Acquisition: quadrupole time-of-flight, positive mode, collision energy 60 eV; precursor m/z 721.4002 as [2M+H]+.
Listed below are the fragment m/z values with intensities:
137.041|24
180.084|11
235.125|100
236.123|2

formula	C19H25FN4O2
fragments	235.125 C13H16FN2O+
smiles	c1cc(C(=O)N2CCN(Cc3nc(CC(C)C)no3)CC2)cc(F)c1C
name	1-(3-fluoro-4-methylbenzoyl)-4-{[3-(2-methylpropyl)-1,2,4-oxadiazol-5-yl]methyl}piperazine
